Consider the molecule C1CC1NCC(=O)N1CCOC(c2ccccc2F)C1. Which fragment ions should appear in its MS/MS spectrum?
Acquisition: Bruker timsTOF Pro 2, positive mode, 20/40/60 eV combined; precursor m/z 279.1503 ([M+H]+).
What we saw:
|Ion m/z|Relative intensity|assignment|
|:---|:---|:---|
|70.0655|44|C4H8N+|
|72.0812|3|C4H10N+|
|103.0549|5||
|109.0451|11|C7H6F+|
|116.0708|4|C5H10NO2+|
|118.0650|3|C8H8N+|
|123.0606|5|C8H8F+|
|136.0563|4|C8H7FN+|
|137.0630|4|C8H8FN+|
|138.0718|6|C8H9FN+|
|141.1026|12|C7H13N2O+|
|147.0605|4|C10H8F+|
|164.0876|18|C10H11FN+|
|180.0831|7|C10H11FNO+|
|182.0982|72|C10H13FNO+|
|194.0979|14|C11H13FNO+|
|261.1399|9|C15H18FN2O+|
|279.1510|100|C15H20FN2O2+|
CCS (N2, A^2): 168.3
